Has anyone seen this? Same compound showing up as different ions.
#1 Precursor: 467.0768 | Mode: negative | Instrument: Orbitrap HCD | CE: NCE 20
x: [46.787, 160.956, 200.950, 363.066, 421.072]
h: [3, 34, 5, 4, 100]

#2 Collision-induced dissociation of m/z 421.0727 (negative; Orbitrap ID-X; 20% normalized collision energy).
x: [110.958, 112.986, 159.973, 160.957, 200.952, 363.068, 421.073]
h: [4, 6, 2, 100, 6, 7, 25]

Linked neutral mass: 422.0786 from 467.0768 as [M+HCOO]-, 422.0800 from 421.0727 as [M-H]-
Molecular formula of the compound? C20H20Cl2N2O4. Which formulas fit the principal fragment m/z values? from the [M+HCOO]- precursor, 421.072 C20H19Cl2N2O4-; 363.066 C18H17Cl2N2O2-; 200.950 C8H3Cl2O2-; 160.956 C6H3Cl2O-. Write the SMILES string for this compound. CN1C(=O)C(C)(C)COc2cc(NC(=O)COc3ccc(Cl)cc3Cl)ccc21.
